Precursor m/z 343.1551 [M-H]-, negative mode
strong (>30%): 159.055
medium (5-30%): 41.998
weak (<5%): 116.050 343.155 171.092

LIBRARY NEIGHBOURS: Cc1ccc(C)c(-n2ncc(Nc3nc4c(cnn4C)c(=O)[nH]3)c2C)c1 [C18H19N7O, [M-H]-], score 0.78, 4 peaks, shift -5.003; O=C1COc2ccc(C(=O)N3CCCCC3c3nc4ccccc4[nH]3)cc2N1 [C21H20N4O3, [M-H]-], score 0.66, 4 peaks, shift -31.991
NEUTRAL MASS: 344.1637
FORMULA: C21H20N4O
PRECURSOR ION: C21H19N4O-
SMILES: Cn1nccc1-c1ccc(CCNC(=O)c2cc3ccccc3[nH]2)cc1
INSTRUMENT: Orbitrap ID-X
COLLISION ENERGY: 30% (normalized)
